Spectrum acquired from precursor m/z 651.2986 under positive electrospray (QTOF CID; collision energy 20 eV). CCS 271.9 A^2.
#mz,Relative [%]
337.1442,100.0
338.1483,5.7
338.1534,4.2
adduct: [2M+Na]+
formula: C17H19FN4O
